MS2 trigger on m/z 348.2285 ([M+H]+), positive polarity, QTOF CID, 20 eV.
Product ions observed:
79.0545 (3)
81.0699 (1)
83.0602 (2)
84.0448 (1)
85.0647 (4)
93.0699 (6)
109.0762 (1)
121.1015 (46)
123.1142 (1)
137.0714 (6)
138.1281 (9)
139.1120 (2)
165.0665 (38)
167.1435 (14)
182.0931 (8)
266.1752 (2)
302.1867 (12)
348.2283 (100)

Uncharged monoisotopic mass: 347.2209
Major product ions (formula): 302.1867 C17H24N3O2+; 167.1435 C11H19O+; 165.0665 C8H9N2O2+; 138.1281 C9H16N+; 121.1015 C9H13+
Identify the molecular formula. C19H29N3O3
Please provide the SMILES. CCOC1CC(NC(=O)CCc2nc(C3CC3)no2)C12CCCCC2
